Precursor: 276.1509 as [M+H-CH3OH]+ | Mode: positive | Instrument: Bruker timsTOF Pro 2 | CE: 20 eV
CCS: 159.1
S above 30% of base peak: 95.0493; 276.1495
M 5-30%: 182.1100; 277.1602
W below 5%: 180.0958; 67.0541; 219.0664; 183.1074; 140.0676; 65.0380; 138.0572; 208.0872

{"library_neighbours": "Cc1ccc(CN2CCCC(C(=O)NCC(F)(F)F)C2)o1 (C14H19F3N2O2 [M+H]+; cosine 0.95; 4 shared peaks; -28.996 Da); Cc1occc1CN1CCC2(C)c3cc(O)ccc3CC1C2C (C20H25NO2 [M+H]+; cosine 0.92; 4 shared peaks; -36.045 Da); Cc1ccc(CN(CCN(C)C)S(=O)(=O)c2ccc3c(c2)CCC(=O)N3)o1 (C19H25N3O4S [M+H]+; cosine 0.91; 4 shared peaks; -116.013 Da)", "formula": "C16H22FN3O2", "smiles": "COC1(C(=O)N2CCN(c3ccc(F)cn3)CC2)CCCC1"}
